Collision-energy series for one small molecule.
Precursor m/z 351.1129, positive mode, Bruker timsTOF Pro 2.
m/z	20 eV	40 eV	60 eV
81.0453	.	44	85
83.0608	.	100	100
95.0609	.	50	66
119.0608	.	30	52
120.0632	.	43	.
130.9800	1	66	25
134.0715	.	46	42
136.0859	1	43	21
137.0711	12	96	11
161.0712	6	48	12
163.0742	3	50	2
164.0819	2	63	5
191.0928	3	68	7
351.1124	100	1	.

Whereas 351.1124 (C15H19N4O4S+) is the most intense fragment under gentle conditions, 83.0608 (C4H7N2+) prevails under harsh ones.
- State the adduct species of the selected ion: [M+H]+
- Assign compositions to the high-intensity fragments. 191.0928 C9H11N4O+; 164.0819 C8H10N3O+; 161.0712 C9H9N2O+; 137.0711 C7H9N2O+; 136.0859 C7H10N3+; 134.0715 C7H8N3+; 130.9800 C4H3O3S+; 119.0608 C7H7N2+
- Give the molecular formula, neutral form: C15H18N4O4S
- Name: N-[(2R,3R)-1-cyclopropyl-2-(1-methyl-1H-pyrazol-5-yl)-5-oxopyrrolidin-3-yl]furan-2-sulfonamide
- In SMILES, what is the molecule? Cn1nccc1C1C(NS(=O)(=O)c2ccco2)CC(=O)N1C1CC1
